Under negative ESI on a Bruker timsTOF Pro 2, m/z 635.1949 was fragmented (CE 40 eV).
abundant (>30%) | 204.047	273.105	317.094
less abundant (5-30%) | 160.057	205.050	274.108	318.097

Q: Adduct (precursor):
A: [2M-H]-
Q: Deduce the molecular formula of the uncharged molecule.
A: C16H15FN2O4
Q: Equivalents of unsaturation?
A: 10
Q: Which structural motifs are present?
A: carboxylic acid; amide; benzene ring; pyridine; morpholine; aryl fluoride
Q: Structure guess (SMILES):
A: Cc1nc2cc(F)ccc2cc1C(=O)N1CCOCC1C(=O)O
Q: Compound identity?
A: 4-(7-fluoro-2-methylquinoline-3-carbonyl)morpholine-3-carboxylic acid
